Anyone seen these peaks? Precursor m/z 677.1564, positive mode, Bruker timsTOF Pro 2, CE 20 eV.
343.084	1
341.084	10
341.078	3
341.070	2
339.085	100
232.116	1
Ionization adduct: [2M+H]+
Neutral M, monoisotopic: 338.0759
Which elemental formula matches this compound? C15H18N2O3S2
Best-matching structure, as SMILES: NS(=O)(=O)CC1CCN(C(=O)c2cc3ccccc3s2)CC1
